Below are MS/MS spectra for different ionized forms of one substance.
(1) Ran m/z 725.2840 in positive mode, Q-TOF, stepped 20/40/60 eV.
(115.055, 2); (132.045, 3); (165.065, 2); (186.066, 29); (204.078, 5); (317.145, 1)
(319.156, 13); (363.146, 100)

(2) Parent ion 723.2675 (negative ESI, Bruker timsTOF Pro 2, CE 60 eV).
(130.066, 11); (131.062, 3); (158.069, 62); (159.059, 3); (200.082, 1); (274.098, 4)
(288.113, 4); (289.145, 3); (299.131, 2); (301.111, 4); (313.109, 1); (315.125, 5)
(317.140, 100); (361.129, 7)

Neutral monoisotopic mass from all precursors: 362.1384 from 725.2840 as [2M+H]+, 362.1374 from 723.2675 as [2M-H]-.
FORMULA	C20H18N4O3
FRAGMENTS	from the [2M+H]+ precursor, 363.146 C20H19N4O3+; 319.156 C19H19N4O+; 186.066 C10H8N3O+; 132.045 C8H6NO+
NAME	2-[2-methyl-4-(1H-1,2,4-triazol-1-yl)benzoyl]-1,2,3,4-tetrahydroisoquinoline-3-carboxylic acid
SMILES	Cc1cc(-n2cncn2)ccc1C(=O)N1Cc2ccccc2CC1C(=O)O
